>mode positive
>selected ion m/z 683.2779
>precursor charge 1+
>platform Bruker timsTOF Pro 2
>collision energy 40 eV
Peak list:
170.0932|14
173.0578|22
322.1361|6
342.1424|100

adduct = [2M+H]+
neutral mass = 341.1351
formula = C16H18F3N3O2
fragments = 342.1424 C16H19F3N3O2+, 322.1361 C16H18F2N3O2+
groups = lactam, tertiary amine, benzene ring, piperazine, trifluoromethyl
smiles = Cc1cc(C(F)(F)F)ccc1CN1CCN2C(=O)C(=O)NCC2C1
